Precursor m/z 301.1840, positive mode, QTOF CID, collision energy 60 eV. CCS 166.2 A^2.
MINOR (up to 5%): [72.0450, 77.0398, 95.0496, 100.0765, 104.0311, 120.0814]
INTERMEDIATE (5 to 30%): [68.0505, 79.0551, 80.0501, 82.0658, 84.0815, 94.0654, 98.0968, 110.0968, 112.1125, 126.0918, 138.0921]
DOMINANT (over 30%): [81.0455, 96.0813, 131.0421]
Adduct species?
[M+H]+
Deduce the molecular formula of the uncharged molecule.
C14H22F2N4O
Assigned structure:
CCNC(=O)CC1CCCCN1Cc1nccn1C(F)F
